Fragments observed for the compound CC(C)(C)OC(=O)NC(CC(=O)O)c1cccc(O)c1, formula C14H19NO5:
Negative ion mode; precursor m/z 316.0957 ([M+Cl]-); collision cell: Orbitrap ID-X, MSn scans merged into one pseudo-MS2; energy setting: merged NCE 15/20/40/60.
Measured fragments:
strong (>30%): 41.998 162.056 206.046
medium (5-30%): 119.050
